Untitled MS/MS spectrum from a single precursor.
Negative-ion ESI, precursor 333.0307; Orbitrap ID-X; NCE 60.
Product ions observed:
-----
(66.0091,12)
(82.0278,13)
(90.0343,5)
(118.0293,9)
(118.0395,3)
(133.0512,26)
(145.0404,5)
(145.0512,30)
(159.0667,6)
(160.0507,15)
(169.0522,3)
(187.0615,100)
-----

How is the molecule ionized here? [M-H]-
State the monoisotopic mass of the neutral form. 334.0388
Peak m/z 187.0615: C9H7N4O-
Provide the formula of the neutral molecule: C15H12Cl2N4O
rdbe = 11
Notes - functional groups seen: ketone, aniline nitrogen, benzene ring, aryl chloride
Any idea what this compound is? 9-(2,4-dichlorophenyl)-5,6,7,9-tetrahydro[1,2,4]triazolo[5,1-b]quinazolin-8(4H)-one
Connectivity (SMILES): O=C1CCCC2=C1C(c1ccc(Cl)cc1Cl)n1ncnc1N2
